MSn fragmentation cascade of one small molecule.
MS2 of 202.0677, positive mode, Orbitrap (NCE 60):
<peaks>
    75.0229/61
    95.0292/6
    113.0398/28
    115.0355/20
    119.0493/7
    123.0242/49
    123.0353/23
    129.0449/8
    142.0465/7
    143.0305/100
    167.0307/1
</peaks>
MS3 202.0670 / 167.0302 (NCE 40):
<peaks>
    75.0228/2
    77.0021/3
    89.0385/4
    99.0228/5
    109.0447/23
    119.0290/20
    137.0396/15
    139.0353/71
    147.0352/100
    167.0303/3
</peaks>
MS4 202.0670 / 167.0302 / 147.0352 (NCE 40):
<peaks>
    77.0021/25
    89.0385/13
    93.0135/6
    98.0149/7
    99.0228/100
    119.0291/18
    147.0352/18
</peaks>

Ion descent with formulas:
C9H10F2NO2+, minus H5NO gives C9H5F2O+
{"adduct": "[M+H]+", "formula": "C9H9F2NO2", "smiles": "Fc1cccc(F)c1C(N)CC(=O)O"}
